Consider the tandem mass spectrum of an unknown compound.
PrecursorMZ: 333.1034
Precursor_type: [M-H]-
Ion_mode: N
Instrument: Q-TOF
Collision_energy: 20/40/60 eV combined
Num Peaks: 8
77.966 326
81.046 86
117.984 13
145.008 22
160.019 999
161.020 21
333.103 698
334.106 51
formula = C15H18N4O3S
smiles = Cn1cc(S(=O)(=O)NC(CO)Cc2c[nH]c3ccccc23)cn1
